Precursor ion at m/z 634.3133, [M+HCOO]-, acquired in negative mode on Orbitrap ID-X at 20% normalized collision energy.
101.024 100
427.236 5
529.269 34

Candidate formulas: C34H43N3O6 (-0.2 ppm), C22H43F4N9O3S (+0.9 ppm), C29H49ClF5NOS (+1.3 ppm), C21H45ClF5N7O4 (+1.6 ppm), C23H53ClN7O2PS2 (+3.8 ppm); 148 CHNOPSFCl formulas within 5 ppm. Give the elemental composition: C34H43N3O6. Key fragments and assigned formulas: 529.269 C32H37N2O5-. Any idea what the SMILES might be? CC(=O)NC1CC(=O)C23C(=O)NC(Cc4c[nH]c5ccccc45)C2C(C)=C(C)C(O)C3C=CCC(C)C=C(C)C(O)C1O.
